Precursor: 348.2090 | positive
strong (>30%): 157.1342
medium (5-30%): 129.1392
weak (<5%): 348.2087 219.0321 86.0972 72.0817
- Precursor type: [M+H]+
- What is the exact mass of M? 347.2009
- Which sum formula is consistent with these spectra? C19H26FN3O2
- Predicted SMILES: CCCN1CCCN(C(=O)NC2CC(c3ccccc3F)C2)CC1=O
- MS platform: Bruker timsTOF Pro 2
- Which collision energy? 20 eV
- Collision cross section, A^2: 188.6
